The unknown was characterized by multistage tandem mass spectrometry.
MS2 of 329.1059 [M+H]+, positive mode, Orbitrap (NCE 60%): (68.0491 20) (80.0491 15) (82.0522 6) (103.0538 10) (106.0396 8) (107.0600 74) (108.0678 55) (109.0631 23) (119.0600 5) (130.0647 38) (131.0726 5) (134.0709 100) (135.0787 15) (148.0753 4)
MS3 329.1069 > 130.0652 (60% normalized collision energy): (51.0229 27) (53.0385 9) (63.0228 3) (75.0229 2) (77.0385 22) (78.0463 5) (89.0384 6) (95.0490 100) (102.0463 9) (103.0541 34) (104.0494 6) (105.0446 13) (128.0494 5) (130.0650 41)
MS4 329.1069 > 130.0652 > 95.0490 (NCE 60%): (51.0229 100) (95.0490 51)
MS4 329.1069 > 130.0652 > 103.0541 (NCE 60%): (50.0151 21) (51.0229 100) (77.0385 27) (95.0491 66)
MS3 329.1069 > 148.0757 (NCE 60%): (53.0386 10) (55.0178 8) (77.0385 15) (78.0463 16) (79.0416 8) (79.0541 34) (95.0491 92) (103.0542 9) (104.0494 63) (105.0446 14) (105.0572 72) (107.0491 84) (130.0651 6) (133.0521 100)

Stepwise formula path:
C16H17N4O2S+ -(C7H9N3O2S)-> C9H8N+ -(CHN)-> C8H7+
{"formula": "C16H16N4O2S", "smiles": "Cn1ccc2cccc(S(=O)(=O)Nc3cnc(C4CC4)nc3)c21"}
